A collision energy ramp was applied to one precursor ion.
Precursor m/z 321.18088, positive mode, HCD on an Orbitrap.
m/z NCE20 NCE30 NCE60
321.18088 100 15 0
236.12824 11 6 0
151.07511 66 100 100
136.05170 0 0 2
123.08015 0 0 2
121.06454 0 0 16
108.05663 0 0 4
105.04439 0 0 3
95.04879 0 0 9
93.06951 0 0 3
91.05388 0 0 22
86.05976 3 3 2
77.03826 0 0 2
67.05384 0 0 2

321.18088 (C17H25N2O4+) is most intense at low collision energy but is overtaken by 151.07511 (C9H11O2+) at high collision energy.
1. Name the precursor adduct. [M+H]+
2. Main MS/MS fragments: 236.12824 C13H18NO3+, 151.07511 C9H11O2+, 121.06454 C8H9O+, 91.05388 C7H7+
3. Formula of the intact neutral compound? C17H24N2O4
4. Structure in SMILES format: C1CN(Cc2cc(OC)cc(OC)c2)CC(C(=O)NC2CC2)O1
5. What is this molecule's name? N-cyclopropyl-4-[(3,5-dimethoxyphenyl)methyl]morpholine-2-carboxamide
